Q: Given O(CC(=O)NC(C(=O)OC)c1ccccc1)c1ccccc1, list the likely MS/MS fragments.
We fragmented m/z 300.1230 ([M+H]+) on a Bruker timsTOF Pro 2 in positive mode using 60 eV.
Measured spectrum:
- intense: 77.040 [C6H5+] 91.055 [C7H7+] 121.066 [C8H9O+]
- moderate: 105.035 [C7H5O+] 79.055 [C6H7+] 107.050 [C7H7O+]
- faint: 93.071 [C7H9+] 106.066 [C7H8N+]
